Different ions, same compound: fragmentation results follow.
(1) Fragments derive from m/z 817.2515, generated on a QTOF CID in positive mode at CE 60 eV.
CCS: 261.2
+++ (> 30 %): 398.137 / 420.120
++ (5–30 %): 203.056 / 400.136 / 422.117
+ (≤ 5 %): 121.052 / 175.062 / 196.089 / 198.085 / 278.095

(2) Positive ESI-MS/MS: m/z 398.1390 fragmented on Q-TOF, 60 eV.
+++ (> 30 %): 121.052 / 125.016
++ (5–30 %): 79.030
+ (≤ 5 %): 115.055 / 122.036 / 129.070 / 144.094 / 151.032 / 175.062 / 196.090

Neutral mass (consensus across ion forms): 397.1311 from 817.2515 as [2M+Na]+; 397.1317 from 398.1390 as [M+H]+
Q: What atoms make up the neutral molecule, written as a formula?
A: C20H20ClN5O2
Q: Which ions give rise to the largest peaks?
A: from the [2M+Na]+ precursor, 420.120 C20H20ClN5NaO2+, 196.089 C11H15ClN+
Q: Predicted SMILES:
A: O=C(CCc1nc(-c2ncccn2)no1)N1CCCC1Cc1ccccc1Cl
